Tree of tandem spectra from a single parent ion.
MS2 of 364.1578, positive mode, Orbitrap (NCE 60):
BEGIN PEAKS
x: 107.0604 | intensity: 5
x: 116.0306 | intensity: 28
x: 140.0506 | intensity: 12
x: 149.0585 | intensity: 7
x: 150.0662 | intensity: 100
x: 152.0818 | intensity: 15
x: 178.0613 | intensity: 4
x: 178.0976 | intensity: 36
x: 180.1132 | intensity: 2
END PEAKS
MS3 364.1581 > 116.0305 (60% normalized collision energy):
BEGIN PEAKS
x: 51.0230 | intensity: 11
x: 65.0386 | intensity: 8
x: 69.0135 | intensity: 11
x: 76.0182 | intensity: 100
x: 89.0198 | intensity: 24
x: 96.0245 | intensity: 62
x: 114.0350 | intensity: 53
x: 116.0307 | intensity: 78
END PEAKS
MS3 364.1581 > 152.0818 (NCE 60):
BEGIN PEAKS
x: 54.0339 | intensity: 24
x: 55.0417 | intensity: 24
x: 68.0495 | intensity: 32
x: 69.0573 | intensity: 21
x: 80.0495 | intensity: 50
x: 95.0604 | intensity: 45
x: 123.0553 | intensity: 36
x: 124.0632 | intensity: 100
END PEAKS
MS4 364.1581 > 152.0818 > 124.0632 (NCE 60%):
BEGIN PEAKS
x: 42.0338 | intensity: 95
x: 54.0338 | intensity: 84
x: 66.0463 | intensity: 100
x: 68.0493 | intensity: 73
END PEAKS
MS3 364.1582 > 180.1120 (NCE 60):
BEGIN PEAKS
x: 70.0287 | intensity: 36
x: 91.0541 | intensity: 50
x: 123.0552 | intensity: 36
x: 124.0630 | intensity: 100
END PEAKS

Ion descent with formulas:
C17H20F2N5O2+ -(C12H16N4O2)-> C5H4F2N+
C17H20F2N5O2+ -(C10H10F2N2O)-> C7H10N3O+ -(CH2N)-> C6H8N2O+
C17H20F2N5O2+ -(C8H6F2N2O)-> C9H14N3O+
adduct: [M+H]+
formula: C17H19F2N5O2
smiles: CCn1nc2c(cc1=O)CN(C(=O)NC(C)c1c(F)cncc1F)CC2
